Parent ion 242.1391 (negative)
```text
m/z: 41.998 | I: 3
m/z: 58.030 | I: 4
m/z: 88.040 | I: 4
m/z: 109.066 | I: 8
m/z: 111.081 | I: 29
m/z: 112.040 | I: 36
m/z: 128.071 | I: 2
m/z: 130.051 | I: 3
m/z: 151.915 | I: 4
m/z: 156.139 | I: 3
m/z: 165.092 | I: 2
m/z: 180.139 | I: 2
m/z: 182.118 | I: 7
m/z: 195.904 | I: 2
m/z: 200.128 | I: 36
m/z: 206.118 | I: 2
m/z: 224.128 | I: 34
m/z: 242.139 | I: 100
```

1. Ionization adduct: [M-H]-
2. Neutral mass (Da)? 243.1471
3. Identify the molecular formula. C12H21NO4
4. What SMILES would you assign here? O=C(CCCCC(C)C(=O)O)C(C)NC(C)=O
5. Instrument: Orbitrap ID-X
6. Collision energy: merged NCE 20/30/45/60
